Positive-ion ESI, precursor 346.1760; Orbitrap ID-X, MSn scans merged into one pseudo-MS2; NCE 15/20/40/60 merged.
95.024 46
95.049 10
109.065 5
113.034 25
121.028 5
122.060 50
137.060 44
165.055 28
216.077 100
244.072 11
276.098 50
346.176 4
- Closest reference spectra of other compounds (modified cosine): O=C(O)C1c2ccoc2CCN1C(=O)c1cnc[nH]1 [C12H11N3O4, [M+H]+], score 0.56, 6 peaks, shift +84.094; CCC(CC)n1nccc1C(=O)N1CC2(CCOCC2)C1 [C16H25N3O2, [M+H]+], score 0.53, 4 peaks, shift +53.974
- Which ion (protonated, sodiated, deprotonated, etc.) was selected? [M+H]+
- Candidate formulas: C18H23N3O4 (-0.4 ppm), C10H25ClFN7O3 (-1.2 ppm), C11H23N9O2S (-2.4 ppm), C9H22F3N9S (+4.7 ppm); 24 CHNOPSFCl formulas within 5 ppm
- Candidate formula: C18H23N3O4
- Annotate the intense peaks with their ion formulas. 276.098 C13H14N3O4+, 216.077 C11H10N3O2+, 122.060 C7H8NO+
- What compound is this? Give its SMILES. CCC(CC)n1nccc1C(=O)NC(C(=O)OC)c1cccc(O)c1
